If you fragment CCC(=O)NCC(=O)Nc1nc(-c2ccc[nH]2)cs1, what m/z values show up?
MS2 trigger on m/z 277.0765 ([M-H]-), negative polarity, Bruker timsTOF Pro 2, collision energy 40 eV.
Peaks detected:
91.030 | 100%
98.036 | 31%
110.007 | 5%
112.040 | 12%
122.007 | 10%
131.049 | 5%
132.056 | 6%
137.018 | 89%
154.062 | 9%
163.021 | 14%
164.029 | 17%
187.062 | 21%
